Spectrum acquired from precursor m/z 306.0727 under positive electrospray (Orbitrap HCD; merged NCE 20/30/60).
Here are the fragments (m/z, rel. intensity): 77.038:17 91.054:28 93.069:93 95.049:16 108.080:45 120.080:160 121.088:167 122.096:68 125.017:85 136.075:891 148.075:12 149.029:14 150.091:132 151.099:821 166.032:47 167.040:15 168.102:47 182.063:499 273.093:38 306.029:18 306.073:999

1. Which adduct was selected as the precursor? [M+H]+
2. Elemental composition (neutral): C14H15N3OS2
3. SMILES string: COc1c(C)cnc(CSc2nc3sccc3[nH]2)c1C
